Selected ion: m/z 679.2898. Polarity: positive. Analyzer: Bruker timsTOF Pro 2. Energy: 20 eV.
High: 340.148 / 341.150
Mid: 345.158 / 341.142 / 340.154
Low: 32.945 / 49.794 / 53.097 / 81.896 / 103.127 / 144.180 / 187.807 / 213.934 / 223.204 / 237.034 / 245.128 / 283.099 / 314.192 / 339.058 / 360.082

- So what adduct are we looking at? [2M+H]+
- Neutral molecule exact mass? 339.1417
- What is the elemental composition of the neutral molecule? C16H22FN3O2S
